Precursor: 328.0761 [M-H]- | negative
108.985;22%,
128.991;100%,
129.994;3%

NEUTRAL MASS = 329.0830
FORMULA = C15H17ClFNO4
SMILES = O=C(O)CCN(C(=O)c1ccc(Cl)cc1F)C1CCOCC1
NAME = 3-[1-(4-chloro-2-fluorophenyl)-N-(oxan-4-yl)formamido]propanoic acid
INSTRUMENT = Bruker timsTOF Pro 2
COLLISION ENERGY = 40 eV
CCS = 176.3
